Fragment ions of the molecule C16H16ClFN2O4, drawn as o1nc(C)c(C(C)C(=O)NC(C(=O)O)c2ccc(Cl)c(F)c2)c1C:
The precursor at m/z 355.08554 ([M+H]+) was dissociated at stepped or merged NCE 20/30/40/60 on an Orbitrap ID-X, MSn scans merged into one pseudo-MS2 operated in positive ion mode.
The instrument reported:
41.02601 / 3 [C2H3N+] | 41.03858 / 4 [C3H5+] | 42.03380 / 5 [C2H4N+] | 43.01782 / 30 [C2H3O+] | 52.01813 / 2 [C3H2N+] | 53.03852 / 2 | 55.05413 / 2 | 58.02863 / 2 [C2H4NO+] | 67.04151 / 12 [C4H5N+] | 82.06493 / 100 [C5H8N+] | 124.07531 / 67 [C7H10NO+] | 131.00555 / 5 [C6H5ClF+] | 152.07014 / 2 [C8H10NO2+] | 158.01649 / 10 [C7H6ClFN+] | 159.00058 / 3 [C7H5ClFO+] | 169.09698 / 3 [C8H13N2O2+] | 174.05488 / 5 | 355.08513 / 9 [C16H17ClFN2O4+]
